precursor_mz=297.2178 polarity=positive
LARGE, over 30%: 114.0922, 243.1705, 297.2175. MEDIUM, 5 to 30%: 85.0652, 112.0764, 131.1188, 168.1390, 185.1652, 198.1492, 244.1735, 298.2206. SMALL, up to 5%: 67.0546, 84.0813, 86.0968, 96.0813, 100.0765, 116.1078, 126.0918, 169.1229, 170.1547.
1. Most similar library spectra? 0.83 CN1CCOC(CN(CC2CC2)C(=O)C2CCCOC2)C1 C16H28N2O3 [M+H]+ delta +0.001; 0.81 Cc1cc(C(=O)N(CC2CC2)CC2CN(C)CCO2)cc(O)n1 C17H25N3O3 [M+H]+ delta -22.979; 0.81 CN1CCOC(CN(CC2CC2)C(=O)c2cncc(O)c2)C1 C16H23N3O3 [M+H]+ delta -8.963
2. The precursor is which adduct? [M+H]+
3. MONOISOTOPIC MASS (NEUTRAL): 296.2100
4. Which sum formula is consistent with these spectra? C16H28N2O3
5. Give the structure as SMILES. CN1CCOC(CN(CC2CC2)C(=O)C2CCCCO2)C1
6. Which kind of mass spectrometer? Bruker timsTOF Pro 2
7. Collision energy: stepped 20/40/60 eV
8. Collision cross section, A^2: 168.7
